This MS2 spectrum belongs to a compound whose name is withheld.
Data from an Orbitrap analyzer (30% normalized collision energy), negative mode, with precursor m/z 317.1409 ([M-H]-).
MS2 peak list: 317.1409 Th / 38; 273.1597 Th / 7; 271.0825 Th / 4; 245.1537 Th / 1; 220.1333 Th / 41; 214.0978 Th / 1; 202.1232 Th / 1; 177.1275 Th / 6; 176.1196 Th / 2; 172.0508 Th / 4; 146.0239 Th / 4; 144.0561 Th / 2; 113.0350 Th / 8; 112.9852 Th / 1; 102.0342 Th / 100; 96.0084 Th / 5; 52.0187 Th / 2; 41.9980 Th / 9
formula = C19H18N4O
smiles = CC(C)n1cnc2cc(CNC(=O)c3ccc(C#N)cc3)ccc21
name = 4-CYANO-N-{[1-(PROPAN-2-YL)-1H-1,3-BENZODIAZOL-5-YL]METHYL}BENZAMIDE
